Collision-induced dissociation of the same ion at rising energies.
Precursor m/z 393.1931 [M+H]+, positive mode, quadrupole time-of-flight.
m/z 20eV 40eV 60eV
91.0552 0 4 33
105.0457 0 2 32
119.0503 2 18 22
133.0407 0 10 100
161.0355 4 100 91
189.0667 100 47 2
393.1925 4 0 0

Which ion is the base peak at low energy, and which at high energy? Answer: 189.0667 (C10H9N2O2+) and 133.0407 (C7H5N2O+), respectively.
1. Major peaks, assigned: 189.0667 C10H9N2O2+, 161.0355 C8H5N2O2+, 133.0407 C7H5N2O+, 119.0503 C8H7O+, 105.0457 C6H5N2+, 91.0552 C7H7+
2. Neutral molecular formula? C22H24N4O3
3. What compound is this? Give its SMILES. CCOc1nc2cc(C(=O)N3CCN(C(=O)c4ccc(C)cc4)CC3)ccc2[nH]1
